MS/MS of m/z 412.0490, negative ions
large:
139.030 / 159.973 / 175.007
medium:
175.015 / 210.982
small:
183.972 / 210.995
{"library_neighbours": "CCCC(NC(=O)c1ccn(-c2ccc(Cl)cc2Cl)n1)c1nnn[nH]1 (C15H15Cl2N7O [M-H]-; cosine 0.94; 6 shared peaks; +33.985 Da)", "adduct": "[M-H]-", "neutral_mass": "413.0559", "formula": "C18H13Cl2N7O", "precursor_ion": "C18H12Cl2N7O-", "fragments": "210.982 C9H5Cl2N2-, 175.007 C9H4ClN2-, 139.030 C9H3N2-", "smiles": "O=C(NC(c1ccccc1)c1nn[nH]n1)c1ccn(-c2ccc(Cl)cc2Cl)n1", "instrument": "Bruker timsTOF Pro 2", "collision_energy": "60 eV", "ccs": "206.6"}
